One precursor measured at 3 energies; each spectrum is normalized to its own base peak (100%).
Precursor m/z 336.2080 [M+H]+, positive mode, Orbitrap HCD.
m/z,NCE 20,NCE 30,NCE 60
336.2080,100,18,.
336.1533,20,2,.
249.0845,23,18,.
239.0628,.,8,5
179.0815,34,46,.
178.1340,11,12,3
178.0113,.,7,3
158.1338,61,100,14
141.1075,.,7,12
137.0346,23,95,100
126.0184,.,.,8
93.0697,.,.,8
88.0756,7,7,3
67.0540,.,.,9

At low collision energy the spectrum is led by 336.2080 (C18H27FN3O2+); at high energy, 137.0346 (C6H5N2O2+) takes over.
Major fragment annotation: 179.0815 C9H11N2O2+, 178.1340 C10H16N3+, 158.1338 C9H17FN+, 141.1075 C9H14F+, 137.0346 C6H5N2O2+. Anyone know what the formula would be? C18H26FN3O2. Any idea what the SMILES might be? CC(C)Oc1cnccc1NC(=O)N1C2CCC1CC(CCF)C2.
